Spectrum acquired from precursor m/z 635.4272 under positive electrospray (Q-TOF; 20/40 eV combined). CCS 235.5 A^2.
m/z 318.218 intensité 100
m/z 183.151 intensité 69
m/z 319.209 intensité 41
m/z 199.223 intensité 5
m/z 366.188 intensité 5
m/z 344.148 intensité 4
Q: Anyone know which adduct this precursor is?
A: [2M+H]+
Q: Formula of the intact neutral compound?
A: C18H27N3O2
Q: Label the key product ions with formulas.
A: 318.218 C18H28N3O2+; 183.151 C10H19N2O+
Q: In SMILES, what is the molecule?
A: c1c[nH]c(C(C)C)c1C(=O)N1CCCC(N2CCCCC2=O)C1
